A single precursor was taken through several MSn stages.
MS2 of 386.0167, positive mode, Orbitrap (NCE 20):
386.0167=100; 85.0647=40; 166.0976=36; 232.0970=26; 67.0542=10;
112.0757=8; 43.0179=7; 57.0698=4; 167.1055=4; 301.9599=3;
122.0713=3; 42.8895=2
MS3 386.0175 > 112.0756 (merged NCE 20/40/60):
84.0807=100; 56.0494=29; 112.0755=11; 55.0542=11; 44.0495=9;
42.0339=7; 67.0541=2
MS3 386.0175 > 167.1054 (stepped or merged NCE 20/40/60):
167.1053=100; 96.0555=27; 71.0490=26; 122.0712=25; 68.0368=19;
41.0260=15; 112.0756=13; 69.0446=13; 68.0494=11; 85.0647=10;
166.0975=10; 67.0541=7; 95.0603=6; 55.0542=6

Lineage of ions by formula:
C14H17BrN3O3S+ -(C6H4BrO2S)-> C8H13N3O+
How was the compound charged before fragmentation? [M+H]+
Assigned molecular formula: C14H16BrN3O3S
Translate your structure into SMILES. Brc1cccc(S(=O)(=O)Nc2cnn(CC3CCCO3)c2)c1
